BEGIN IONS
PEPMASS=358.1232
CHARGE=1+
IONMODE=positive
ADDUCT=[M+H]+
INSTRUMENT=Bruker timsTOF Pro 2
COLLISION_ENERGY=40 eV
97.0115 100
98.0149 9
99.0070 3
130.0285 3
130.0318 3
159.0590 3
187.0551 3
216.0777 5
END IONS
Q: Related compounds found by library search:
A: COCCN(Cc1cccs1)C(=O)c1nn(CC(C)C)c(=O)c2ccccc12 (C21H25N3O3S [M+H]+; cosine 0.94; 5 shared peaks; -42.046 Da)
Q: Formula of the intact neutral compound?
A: C18H19N3O3S
Q: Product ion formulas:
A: 216.0777 C11H10N3O2+, 130.0285 C8H4NO+, 97.0115 C5H5S+
Q: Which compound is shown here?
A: N-(2-methoxyethyl)-3-methyl-4-oxo-N-[(thiophen-2-yl)methyl]-3,4-dihydrophthalazine-1-carboxamide
Q: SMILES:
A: O(C)CCN(Cc1cccs1)C(=O)c1nn(C)c(=O)c2ccccc12
